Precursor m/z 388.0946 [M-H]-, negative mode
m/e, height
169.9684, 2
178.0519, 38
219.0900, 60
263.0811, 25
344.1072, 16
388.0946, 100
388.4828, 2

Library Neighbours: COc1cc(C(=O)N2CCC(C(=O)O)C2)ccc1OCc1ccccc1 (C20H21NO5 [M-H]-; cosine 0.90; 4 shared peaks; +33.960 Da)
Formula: C20H20ClNO5
Precursor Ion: C20H19ClNO5-
Fragments: 344.1072 C19H19ClNO3-, 219.0900 C12H13NO3-, 178.0519 C9H8NO3-
Neutral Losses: CO2 (carbon dioxide) to 344.1072
Groups: carboxylic acid, amide, methoxy, benzene ring, pyrrolidine, aryl chloride
Smiles: COc1cc(C(=O)N2CCC(C(=O)O)C2)ccc1OCc1ccc(Cl)cc1
Instrument: Bruker timsTOF Pro 2
Collision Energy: 20 eV
Ccs: 202.6
